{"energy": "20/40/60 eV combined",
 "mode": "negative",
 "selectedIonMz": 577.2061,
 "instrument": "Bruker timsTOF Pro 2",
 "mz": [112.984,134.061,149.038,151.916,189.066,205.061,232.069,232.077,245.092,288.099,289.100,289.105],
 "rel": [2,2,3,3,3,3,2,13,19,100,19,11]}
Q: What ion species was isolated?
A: [2M-H]-
Q: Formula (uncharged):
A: C14H15N3O4
Q: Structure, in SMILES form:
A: CC1Oc2ccc(NC(=O)C3CCC(=O)N3)cc2NC1=O
